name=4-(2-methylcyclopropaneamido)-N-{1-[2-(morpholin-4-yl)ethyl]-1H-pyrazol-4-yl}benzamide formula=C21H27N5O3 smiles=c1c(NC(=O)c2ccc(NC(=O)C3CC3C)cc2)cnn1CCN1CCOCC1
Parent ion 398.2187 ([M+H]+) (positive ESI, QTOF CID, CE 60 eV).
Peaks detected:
strong (>30%): 114.0918 [C6H12NO+]
medium (5-30%): 70.0660 [C4H8N+] 84.0815 [C5H10N+] 120.0449 [C7H6NO+]
weak (<5%): 86.0974 [C5H12N+]
Collision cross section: 215.4
